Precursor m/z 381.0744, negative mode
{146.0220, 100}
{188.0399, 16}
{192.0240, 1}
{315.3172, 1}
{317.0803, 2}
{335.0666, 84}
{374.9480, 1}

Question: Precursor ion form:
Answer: [M+HCOO]-
Question: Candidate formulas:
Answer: C21H11F3O (0.0 ppm), C16H17FN2OS2 (-1.3 ppm), C13H15F3N2O3S (+1.9 ppm), C12H17ClF4O4 (+3.1 ppm), C10H22ClO8P (+6.3 ppm); 105 CHNOPSFCl formulas within 10 ppm
Question: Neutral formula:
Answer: C13H15F3N2O3S
Question: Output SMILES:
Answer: C1C(C)CS(=O)(=O)CCN1C(=O)c1ccncc1C(F)(F)F
Question: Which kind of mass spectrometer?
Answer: Bruker timsTOF Pro 2
Question: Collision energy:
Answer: 20/40/60 eV combined
Question: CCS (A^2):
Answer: 185.8
